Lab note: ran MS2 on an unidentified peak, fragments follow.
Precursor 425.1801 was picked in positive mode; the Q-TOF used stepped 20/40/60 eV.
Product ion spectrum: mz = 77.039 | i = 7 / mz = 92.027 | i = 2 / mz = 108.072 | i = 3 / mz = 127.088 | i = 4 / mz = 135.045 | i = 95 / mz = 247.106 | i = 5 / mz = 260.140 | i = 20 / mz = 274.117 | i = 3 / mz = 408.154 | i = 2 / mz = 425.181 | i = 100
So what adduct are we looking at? [M+H]+
neutral_monoisotopic_mass: 424.1722
The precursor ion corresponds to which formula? C20H24F3N4O3+
Dominant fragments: 247.106 C11H14F3N2O+, 127.088 C6H11N2O+
Peak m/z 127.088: C6H11N2O+
Fragment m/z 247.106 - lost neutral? C9H10N2O2
Formula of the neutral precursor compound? C20H23F3N4O3
Calculate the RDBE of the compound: 10
Q: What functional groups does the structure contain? lactam, methoxy, tertiary amine, benzene ring, piperidine, trifluoromethyl
SMILES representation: COc1ccccc1-c1nc(C2CCN(C3CCN(CC(F)(F)F)C3=O)CC2)no1
